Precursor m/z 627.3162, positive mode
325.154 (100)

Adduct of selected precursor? [2M+Na]+
Assigned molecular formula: C17H22N2O3
Instrument: Bruker timsTOF Pro 2
Energy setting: 60 eV
CCS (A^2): 242.4
